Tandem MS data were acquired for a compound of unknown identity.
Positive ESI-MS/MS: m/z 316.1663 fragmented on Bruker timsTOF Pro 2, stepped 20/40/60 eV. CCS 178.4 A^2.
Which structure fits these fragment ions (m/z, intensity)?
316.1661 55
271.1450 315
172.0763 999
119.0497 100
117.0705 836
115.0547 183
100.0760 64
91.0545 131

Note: [M+H]+ assumed; M = 316.1663 - 1.0073 = 315.1590 Da.
34 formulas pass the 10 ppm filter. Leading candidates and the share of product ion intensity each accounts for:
C8H23FN7O3P +2.0 ppm, 91%
C17H21N3O3 +2.3 ppm, 100%
C10H18FN9O2 +7.2 ppm, 88%
Highest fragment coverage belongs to C17H21N3O3, which deviates by +2.3 ppm and has RDBE 9.
Top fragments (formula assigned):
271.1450 C16H19N2O2+, loss of formamide (or NH3 + CO) (CH3NO)
172.0763 C11H10NO+, loss of C6H12N2O2
100.0760 C5H10NO+, loss of C12H12N2O2
91.0545 C7H7+, loss of C10H15N3O3
Result: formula C17H21N3O3, SMILES COC1CC(C(N)=O)N(Cc2ncc(-c3ccc(C)cc3)o2)C1
